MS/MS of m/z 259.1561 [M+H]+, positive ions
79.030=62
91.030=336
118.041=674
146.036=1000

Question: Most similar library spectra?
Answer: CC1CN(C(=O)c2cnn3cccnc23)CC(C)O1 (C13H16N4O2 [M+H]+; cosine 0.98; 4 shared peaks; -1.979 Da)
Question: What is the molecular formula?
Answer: C14H18N4O
Question: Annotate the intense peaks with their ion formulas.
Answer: 146.036 C7H4N3O+; 118.041 C6H4N3+
Question: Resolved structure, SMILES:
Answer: CC(C)C1CCCN1C(=O)c1cnn2cccnc12
Question: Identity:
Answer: 2-(propan-2-yl)-1-{pyrazolo[1,5-a]pyrimidine-3-carbonyl}pyrrolidine
Question: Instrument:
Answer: Bruker timsTOF Pro 2
Question: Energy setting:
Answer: 60 eV
Question: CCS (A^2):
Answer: 155.4
